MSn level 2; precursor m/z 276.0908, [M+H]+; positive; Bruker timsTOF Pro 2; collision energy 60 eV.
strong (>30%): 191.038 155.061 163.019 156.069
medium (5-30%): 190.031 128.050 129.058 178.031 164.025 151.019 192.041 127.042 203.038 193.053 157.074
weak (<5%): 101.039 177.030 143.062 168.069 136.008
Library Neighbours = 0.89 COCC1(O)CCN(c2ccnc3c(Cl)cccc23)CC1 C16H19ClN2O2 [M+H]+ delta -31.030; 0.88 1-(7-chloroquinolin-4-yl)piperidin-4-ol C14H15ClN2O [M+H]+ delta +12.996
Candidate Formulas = C7H13F4N5S (+2.7 ppm), C14H14ClN3O (+3.6 ppm), C6H18ClN5O3S (+5.9 ppm), C12H10FN5O2 (+6.1 ppm), C8H15F2NO7 (+6.8 ppm); 30 CHNOPSFCl formulas within 10 ppm
Formula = C14H14ClN3O
Smiles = O=C1NCCC1N(C)c1ccnc2c(Cl)cccc12
Name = 3-[(8-chloroquinolin-4-yl)(methyl)amino]pyrrolidin-2-one
